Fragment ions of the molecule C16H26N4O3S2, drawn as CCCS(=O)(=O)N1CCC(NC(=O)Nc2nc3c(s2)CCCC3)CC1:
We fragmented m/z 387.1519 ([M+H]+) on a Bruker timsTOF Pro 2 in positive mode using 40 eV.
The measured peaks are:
**over 30%** 181.044 [C8H9N2OS+]; 155.064 [C7H11N2S+]
**5 to 30%** 190.090 [C8H16NO2S+]; 136.043 [C4H10NO2S+]
**up to 5%** 84.082 [C5H10N+]; 127.033 [C5H7N2S+]; 207.117
